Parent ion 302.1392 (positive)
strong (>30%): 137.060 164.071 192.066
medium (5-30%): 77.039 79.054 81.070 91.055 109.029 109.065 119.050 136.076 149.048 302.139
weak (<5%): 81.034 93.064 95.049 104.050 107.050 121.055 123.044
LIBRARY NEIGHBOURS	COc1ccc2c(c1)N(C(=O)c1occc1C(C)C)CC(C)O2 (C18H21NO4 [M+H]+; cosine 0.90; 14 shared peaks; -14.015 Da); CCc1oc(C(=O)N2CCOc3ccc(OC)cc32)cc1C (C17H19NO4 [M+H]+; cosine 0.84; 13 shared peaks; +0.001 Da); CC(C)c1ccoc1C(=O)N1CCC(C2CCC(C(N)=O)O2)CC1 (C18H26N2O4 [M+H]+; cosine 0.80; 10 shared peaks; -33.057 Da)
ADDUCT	[M+H]+
NEUTRAL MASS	301.1314
FORMULA	C17H19NO4
FRAGMENTS	192.066 C10H10NO3+, 164.071 C9H10NO2+, 137.060 C8H9O2+
SMILES	COc1ccc2c(c1)N(C(=O)c1occc1C(C)C)CCO2
INSTRUMENT	Bruker timsTOF Pro 2
COLLISION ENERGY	20/40/60 eV combined
CCS	170.8
